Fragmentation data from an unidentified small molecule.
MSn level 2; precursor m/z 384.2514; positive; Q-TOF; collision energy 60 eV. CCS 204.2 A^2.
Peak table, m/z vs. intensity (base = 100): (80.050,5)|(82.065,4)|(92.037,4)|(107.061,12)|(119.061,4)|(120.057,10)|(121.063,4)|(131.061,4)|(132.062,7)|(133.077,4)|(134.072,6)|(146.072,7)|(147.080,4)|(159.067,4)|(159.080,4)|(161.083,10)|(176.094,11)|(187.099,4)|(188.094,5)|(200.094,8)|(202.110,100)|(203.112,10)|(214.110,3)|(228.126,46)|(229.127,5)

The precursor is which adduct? [M+H]+. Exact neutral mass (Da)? 383.2434. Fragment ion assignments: 228.126 C12H14N5+; 202.110 C10H12N5+; 176.094 C8H10N5+; 120.057 C6H6N3+; 107.061 C6H7N2+. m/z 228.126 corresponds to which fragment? C12H14N5+. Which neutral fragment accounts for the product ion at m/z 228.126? C8H16N2O. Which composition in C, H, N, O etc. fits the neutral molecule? C20H29N7O. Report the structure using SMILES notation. N(C(=O)CN1CCN(c2ccc(-n3ccc(C)n3)nn2)CC1)C1CCCCC1.
